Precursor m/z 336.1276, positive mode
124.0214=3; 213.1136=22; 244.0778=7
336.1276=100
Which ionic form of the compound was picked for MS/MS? [M+H]+
Formulas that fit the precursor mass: C18H17N5S (-0.4 ppm), C12H16F3N5O3 (-0.6 ppm), C7H17ClF3N9O (+2.0 ppm), C11H23F2NO6S (-3.3 ppm), C15H24ClFNO2P (-4.2 ppm); 28 CHNOPSFCl formulas within 5 ppm
Which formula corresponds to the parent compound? C18H17N5S
What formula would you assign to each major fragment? 244.0778 C12H12N4S+, 213.1136 C12H13N4+
Loss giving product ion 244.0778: C6H6N
Annotated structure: CCn1c(SCc2cccnc2)nnc1-c1c[nH]c2ccccc12
MS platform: Orbitrap ID-X
Energy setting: NCE 20
